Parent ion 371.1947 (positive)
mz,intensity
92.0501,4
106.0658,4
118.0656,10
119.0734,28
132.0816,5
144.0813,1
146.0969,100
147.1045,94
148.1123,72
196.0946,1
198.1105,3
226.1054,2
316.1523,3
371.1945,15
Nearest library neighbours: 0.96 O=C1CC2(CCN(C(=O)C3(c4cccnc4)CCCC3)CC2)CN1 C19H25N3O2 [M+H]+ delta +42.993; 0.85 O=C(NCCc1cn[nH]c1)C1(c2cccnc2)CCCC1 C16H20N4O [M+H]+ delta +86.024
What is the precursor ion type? [M+H]+
Determine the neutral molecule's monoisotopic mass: 370.1868
Formulas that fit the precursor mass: C16H26F4N2O3 (-1.4 ppm), C19H25F3N2O2 (+1.7 ppm), C25H23FN2 (+7.8 ppm), C11H27ClN8O4 (+8.2 ppm), C10H27N8O5P (+8.7 ppm); 64 CHNOPSFCl formulas within 10 ppm
Which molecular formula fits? C19H25F3N2O2
Determine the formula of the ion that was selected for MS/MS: C19H26F3N2O2+
Assign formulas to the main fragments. 148.1123 C10H14N+; 147.1045 C10H13N+; 146.0969 C10H12N+
Any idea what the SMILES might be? CC(O)(C1CCN(C(=O)C2(c3cccnc3)CCCC2)CC1)C(F)(F)F
MS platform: Bruker timsTOF Pro 2
Energy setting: 40 eV
Collision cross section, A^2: 183.1
